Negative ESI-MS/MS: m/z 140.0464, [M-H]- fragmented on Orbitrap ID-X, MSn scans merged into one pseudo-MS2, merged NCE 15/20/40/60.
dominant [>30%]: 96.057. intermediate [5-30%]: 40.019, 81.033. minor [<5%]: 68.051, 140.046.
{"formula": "C5H7N3O2", "fragments": "96.057 C4H6N3-; 81.033 C3H3N3-", "name": "2-(1-methyl-1H-1,2,4-triazol-5-yl)acetic acid", "smiles": "Cn1ncnc1CC(=O)O"}
